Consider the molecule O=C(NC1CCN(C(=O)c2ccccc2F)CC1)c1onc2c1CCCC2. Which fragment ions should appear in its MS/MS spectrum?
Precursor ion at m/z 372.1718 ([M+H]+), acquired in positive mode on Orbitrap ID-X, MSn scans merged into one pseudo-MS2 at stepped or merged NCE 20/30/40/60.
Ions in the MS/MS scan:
[123.0240] 100
[75.0229] 73
[74.0151] 35
[206.0978] 35
[113.0397] 35
[123.0352] 30
[95.0292] 12
[372.1715] 10
[65.0385] 8
[69.0135] 5
[197.0268] 3
[152.0506] 3
[107.0491] 3
[93.0335] 3
[51.0230] 2
[53.0022] 2
